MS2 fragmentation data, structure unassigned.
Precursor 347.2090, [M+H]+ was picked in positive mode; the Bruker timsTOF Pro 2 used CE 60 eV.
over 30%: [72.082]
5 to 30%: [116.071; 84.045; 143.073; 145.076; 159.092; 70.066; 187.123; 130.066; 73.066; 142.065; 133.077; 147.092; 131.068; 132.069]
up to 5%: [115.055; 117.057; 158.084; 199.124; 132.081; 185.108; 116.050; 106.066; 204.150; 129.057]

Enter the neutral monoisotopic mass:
346.2005
MS2 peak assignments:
187.123 C12H15N2+; 159.092 C10H11N2+; 145.076 C9H9N2+; 143.073 C10H9N+; 116.071 C5H10NO2+; 84.045 C4H6NO+; 72.082 C4H10N+; 70.066 C4H8N+
Identify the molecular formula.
C18H26N4O3
Chemical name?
methyl N-[1-({1-[2-(dimethylamino)ethyl]-1H-indol-5-yl}carbamoyl)-1-methylethyl]carbamate
Give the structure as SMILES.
COC(=O)NC(C)(C)C(=O)Nc1ccc2c(ccn2CCN(C)C)c1
